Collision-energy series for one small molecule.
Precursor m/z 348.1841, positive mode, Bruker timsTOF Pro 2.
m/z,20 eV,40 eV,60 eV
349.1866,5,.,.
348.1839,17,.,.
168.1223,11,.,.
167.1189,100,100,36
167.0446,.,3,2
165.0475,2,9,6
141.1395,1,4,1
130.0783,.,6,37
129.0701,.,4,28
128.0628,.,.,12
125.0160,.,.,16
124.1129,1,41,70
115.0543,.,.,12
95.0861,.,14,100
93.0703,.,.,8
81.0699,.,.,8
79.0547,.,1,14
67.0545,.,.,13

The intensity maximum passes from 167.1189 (C9H15N2O+) at low energy to 95.0861 (C7H11+) at high energy.
1. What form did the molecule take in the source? [M+H]+
2. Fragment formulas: 167.1189 C9H15N2O+; 130.0783 C10H10+; 129.0701 C10H9+; 128.0628 C10H8+; 125.0160 C7H6Cl+; 124.1129 C8H14N+; 115.0543 C9H7+; 95.0861 C7H11+
3. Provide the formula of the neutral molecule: C19H26ClN3O
4. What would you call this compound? 1-(octahydro-1H-isoindol-5-yl)-3-[(1r,3r)-3-(2-chlorophenyl)cyclobutyl]urea
5. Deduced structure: O=C(NC1CC(c2ccccc2Cl)C1)NC1CCC2CNCC2C1
